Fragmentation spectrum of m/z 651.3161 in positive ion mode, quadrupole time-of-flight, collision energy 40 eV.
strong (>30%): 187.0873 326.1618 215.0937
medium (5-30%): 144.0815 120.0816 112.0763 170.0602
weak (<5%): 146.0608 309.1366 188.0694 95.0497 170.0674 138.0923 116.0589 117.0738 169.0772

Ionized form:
[2M+H]+
What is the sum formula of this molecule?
C17H19N5O2
Peak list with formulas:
326.1618 C17H20N5O2+; 215.0937 C11H11N4O+; 170.0602 C11H8NO+; 146.0608 C9H8NO+; 144.0815 C10H10N+; 120.0816 C8H10N+; 112.0763 C6H10NO+
Identify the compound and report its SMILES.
CC(NC(=O)C1=CCCC1)c1ccc(-n2cc(C(N)=O)nn2)cc1
